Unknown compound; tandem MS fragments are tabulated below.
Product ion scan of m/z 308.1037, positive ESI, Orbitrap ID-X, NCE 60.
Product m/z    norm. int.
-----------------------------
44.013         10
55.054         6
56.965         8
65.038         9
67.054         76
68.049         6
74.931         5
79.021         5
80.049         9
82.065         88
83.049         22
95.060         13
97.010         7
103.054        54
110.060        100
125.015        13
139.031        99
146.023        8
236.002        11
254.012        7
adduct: [M+H]+
neutral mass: 307.0975
diagnostic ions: 125.015 = chlorobenzyl
formula: C16H18ClNO3
rdbe: 8
smiles: COC(CNC(=O)CCc1cccc(Cl)c1)c1ccco1
